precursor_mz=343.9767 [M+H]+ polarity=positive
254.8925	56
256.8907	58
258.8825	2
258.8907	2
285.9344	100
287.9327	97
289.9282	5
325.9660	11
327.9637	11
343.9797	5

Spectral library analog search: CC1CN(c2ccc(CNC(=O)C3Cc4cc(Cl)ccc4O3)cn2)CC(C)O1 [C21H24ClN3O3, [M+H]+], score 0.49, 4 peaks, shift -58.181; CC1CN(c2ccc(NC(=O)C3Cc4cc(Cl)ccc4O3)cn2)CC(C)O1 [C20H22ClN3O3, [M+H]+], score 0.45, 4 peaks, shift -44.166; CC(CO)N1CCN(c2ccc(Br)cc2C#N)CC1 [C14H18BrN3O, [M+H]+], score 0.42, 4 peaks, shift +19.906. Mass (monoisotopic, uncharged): 342.9689. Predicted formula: C10H12BrF2NO3S. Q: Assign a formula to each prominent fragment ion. 325.9660 C10H11BrF2NO2S+, 285.9344 C7H7BrF2NO2S+, 254.8925 C6H2BrF2O2S+. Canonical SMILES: CC(CO)N(C)S(=O)(=O)c1ccc(F)c(Br)c1F. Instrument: Bruker timsTOF Pro 2. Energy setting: 20 eV. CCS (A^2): 155.9.
